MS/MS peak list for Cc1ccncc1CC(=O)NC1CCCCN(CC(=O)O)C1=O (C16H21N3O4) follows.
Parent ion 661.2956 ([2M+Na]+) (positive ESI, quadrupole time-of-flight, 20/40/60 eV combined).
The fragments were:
142.0850 53
342.1423 999 C16H21N3NaO4+
